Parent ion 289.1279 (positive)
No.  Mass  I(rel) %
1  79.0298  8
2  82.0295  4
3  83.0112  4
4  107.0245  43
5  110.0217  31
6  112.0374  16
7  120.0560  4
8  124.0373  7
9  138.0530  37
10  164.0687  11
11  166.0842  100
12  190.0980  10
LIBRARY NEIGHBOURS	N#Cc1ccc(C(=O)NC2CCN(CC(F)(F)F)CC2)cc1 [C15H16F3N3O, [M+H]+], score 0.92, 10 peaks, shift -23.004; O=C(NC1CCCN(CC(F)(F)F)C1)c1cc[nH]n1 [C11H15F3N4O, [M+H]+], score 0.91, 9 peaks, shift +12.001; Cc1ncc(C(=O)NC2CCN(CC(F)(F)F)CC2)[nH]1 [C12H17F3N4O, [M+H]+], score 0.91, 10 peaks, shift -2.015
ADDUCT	[M+H]+
NEUTRAL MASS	288.1198
FORMULA	C12H15F3N4O
FRAGMENTS	166.0842 C7H11F3N+, 138.0530 C5H7F3N+, 107.0245 C5H3N2O+
SMILES	O=C(NC1CCCN(CC(F)(F)F)C1)c1cncnc1
INSTRUMENT	Bruker timsTOF Pro 2
COLLISION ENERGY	40 eV
CCS	166.6
